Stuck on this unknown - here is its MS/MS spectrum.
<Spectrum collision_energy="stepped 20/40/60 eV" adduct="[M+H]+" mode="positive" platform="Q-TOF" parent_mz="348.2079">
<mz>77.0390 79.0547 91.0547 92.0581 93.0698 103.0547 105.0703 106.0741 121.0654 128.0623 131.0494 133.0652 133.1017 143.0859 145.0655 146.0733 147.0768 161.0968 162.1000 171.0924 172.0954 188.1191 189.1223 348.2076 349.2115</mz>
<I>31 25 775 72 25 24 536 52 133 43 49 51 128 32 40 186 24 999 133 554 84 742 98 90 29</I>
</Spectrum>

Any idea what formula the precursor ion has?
C22H26N3O+
Anyone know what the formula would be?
C22H25N3O
Propose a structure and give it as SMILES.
Cc1ccc2c(c1)C(NCc1nccn1Cc1ccccc1)CCCO2
